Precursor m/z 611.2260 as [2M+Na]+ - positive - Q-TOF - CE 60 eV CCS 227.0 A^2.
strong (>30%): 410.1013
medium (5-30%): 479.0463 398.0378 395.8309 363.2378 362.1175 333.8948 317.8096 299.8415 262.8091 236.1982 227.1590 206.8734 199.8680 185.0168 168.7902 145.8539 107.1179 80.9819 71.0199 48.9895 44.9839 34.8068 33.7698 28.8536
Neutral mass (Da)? 294.1191
What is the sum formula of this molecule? C12H17F3N2O3
Sum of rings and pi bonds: 4
Structure, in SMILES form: COC1(C(=O)N2CC(C(N)=O)C(C(F)(F)F)C2)CCC1
What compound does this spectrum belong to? (3S,4S)-1-(1-methoxycyclobutanecarbonyl)-4-(trifluoromethyl)pyrrolidine-3-carboxamide
